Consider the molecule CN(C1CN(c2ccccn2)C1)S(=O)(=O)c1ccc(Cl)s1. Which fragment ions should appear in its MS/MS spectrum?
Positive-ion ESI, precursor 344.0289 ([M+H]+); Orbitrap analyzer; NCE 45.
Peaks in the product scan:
56.050 0.02 [C3H6N+]
57.057 0.17 [C3H7N+]
70.065 0.03 [C4H8N+]
96.044 0.14
105.045 0.06 [C6H5N2+]
107.060 1.00 [C6H7N2+]
119.061 0.28 [C7H7N2+]
120.068 0.14 [C7H8N2+]
123.055 0.03
133.076 0.28 [C8H9N2+]
162.103 0.04 [C9H12N3+]
180.919 0.05 [C4H2ClO2S2+]
